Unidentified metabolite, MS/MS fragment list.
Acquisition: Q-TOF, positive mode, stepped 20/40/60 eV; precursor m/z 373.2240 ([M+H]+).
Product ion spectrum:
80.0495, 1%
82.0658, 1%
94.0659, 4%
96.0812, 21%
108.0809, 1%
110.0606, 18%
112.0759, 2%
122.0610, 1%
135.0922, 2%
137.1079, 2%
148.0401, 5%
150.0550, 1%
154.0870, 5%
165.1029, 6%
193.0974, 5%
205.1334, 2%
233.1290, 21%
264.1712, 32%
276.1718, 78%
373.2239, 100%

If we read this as [M+H]+, the neutral should be 373.2240 - 1.0073 = 372.2167 Da.
Exam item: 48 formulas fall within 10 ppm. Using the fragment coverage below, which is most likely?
C13H28N10OS -0.3 ppm, 100%
C20H28N4O3 +1.6 ppm, 100%
C15H29ClN8O +3.9 ppm, 100%
C14H29N8O2P +4.3 ppm, 100%
C13H25FN10O2 +5.7 ppm, 100%
Parsimony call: C20H28N4O3 (+1.6 ppm, RDBE 9) beats C13H28N10OS, which covers the fragments equally but needs more heteroatom kinds.
Diagnostic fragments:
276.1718 C15H22N3O2+, loss of C5H7NO
264.1712 C14H22N3O2+, loss of C6H7NO
233.1290 C13H17N2O2+, loss of C7H12N2O
165.1029 C9H13N2O+, loss of C11H16N2O2
148.0401 C8H6NO2+, loss of C12H23N3O
110.0606 C6H8NO+, loss of C14H21N3O2
96.0812 C6H10N+, loss of C14H19N3O3
Fragmentation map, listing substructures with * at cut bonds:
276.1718 *CN1CCC(c2ncc(C(=O)N3CCCCC3)o2)CC1
264.1712 *N1CCC(c2ncc(C(=O)N3CCCCC3)o2)CC1
110.0606 *Cc1nc(C)c(C)o1
96.0812 *CN1CCC(*)CC1
On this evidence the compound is 1-[(4,5-dimethyl-1,3-oxazol-2-yl)methyl]-4-[5-(piperidine-1-carbonyl)-1,3-oxazol-2-yl]piperidine (C20H28N4O3), SMILES C(c1nc(C)c(C)o1)N1CCC(c2ncc(C(=O)N3CCCCC3)o2)CC1.
